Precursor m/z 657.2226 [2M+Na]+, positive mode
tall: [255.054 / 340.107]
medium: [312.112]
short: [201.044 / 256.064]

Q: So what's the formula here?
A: C16H16FN3O3
Q: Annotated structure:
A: CN1C(=O)CCCC1C(=O)Nc1nc(-c2ccccc2F)co1
Q: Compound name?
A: N-[4-(2-fluorophenyl)-1,3-oxazol-2-yl]-1-methyl-6-oxopiperidine-2-carboxamide
Q: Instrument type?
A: Bruker timsTOF Pro 2
Q: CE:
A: 60 eV
Q: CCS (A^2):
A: 246.4
